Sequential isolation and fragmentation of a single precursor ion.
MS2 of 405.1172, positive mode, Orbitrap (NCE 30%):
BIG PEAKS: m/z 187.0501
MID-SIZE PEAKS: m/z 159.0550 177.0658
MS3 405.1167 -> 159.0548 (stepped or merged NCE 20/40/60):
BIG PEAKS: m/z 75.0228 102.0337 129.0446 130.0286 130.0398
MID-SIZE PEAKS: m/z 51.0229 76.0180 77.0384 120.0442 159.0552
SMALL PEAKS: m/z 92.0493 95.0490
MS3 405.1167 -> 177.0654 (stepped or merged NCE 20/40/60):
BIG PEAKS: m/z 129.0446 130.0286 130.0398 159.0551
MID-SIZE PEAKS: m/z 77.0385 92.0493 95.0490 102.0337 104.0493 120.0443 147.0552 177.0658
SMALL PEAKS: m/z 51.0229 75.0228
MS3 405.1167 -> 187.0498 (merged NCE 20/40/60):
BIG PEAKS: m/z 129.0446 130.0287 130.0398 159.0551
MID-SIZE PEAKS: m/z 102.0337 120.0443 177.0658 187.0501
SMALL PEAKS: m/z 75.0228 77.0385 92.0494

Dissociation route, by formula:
C19H16F3N4O3+ -(C10H9F3N2O2)-> C9H7N2O+
C19H16F3N4O3+ -(C10H7F3N2O)-> C9H9N2O2+
C19H16F3N4O3+ -(C9H9F3N2O)-> C10H7N2O2+
1. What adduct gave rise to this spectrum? [M+H]+
2. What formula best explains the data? C19H15F3N4O3
3. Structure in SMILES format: O=c1c2ccccc2ncn1CC(=O)N1CC(Oc2ccnc(C(F)(F)F)c2)C1
